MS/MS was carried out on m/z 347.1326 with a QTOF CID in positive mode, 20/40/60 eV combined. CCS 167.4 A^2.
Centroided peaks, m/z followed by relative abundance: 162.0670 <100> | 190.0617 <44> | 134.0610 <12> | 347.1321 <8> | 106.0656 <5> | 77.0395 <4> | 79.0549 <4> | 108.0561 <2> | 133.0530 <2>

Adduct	[M+H]+
Formula	C17H16F2N4O2
Groups	amide; benzene ring; pyrazole; pyrimidine; aryl fluoride
Smiles	Cc1[nH]c2ccnn2c(=O)c1CC(=O)NCCc1cc(F)cc(F)c1
